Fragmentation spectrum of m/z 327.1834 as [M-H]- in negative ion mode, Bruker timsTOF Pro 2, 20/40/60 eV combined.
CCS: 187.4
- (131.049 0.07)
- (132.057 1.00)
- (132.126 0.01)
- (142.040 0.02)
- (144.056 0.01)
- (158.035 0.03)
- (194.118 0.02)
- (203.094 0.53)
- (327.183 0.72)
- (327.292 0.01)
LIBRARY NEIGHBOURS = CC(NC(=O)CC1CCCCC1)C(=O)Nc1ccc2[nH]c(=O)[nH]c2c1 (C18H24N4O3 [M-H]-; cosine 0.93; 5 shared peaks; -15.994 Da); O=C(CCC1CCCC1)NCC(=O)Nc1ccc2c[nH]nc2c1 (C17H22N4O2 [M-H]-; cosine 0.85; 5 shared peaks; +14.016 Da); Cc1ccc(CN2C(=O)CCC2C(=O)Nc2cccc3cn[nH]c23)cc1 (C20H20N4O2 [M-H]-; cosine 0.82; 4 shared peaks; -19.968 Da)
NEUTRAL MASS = 328.1899
CANDIDATE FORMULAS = C18H24N4O2 (+2.3 ppm), C10H28N6O4S (+4.3 ppm), C13H25ClN8 (+4.9 ppm), C13H30FN2O4P (-6.2 ppm), C14H30ClFN2O3 (-6.8 ppm); 30 CHNOPSFCl formulas within 10 ppm
FORMULA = C18H24N4O2
FRAGMENTS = 203.094 C10H11N4O-, 132.057 C7H6N3-
SMILES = CC(NC(=O)CC1CCCCC1)C(=O)Nc1cccc2[nH]cnc12
